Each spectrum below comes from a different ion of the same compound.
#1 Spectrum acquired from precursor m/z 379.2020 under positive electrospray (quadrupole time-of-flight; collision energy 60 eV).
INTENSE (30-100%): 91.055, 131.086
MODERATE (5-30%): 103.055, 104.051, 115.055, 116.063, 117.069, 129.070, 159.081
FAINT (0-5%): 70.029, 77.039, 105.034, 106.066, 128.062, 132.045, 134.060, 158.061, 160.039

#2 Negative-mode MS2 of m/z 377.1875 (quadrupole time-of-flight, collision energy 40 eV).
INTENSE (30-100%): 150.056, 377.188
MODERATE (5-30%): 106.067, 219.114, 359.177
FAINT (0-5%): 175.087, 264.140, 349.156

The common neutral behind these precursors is 378.1947 from 379.2020 as [M+H]+; 378.1948 from 377.1875 as [M-H]-.
- What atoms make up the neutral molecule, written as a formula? C23H26N2O3
- Major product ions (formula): from the [M-H]- precursor, 359.177 C23H23N2O2-; 349.156 C21H21N2O3-; 219.114 C12H15N2O2-; 175.087 C10H11N2O-; 106.067 C7H8N-
- Tentative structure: Cc1c(NC(=O)C2(Cc3ccccc3)CC2)cccc1C(=O)N1CCOCC1
